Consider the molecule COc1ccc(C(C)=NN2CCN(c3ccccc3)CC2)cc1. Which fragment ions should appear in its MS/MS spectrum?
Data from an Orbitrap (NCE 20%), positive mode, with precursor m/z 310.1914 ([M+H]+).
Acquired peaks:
56.0493(2%) "C3H6N+", 105.0695(4%) "C8H9+", 120.0805(6%) "C8H10N+", 135.0801(2%), 148.0754(13%) "C9H10NO+", 161.1071(100%) "C10H13N2+", 162.1149(28%) "C10H14N2+", 310.1918(17%) "C19H24N3O+"
